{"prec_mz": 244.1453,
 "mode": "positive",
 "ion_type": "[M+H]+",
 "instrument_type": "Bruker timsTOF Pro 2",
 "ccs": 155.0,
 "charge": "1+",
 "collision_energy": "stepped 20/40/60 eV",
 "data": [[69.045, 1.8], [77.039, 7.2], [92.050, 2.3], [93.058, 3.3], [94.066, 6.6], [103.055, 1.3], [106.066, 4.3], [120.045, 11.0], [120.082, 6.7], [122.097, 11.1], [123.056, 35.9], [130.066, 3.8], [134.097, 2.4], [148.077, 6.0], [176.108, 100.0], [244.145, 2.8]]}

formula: C14H17N3O
precursor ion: C14H18N3O+
fragments: 176.108 C11H14NO+, 148.077 C9H10NO+, 123.056 C6H7N2O+, 122.097 C8H12N+, 120.082 C8H10N+, 120.045 C7H6NO+, 94.066 C6H8N+, 77.039 C6H5+
smiles: CCN(C(=O)CCn1cccn1)c1ccccc1
